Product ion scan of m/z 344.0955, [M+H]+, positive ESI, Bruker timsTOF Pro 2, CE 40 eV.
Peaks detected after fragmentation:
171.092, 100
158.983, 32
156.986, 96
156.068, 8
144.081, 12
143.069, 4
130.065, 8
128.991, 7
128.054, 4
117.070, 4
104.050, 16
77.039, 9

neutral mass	343.0888
precursor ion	C18H16ClFN3O+
fragments	156.986 C7H3ClFO+; 128.991 C6H3ClF+; 77.039 C6H5+
diagnostic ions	77.039 = phenyl
formula	C18H15ClFN3O
rdbe	12
groups	amide; benzene ring; pyrazole; aryl fluoride; aryl chloride
smiles	O=C(NCCc1cnn(-c2ccccc2)c1)c1cc(Cl)ccc1F
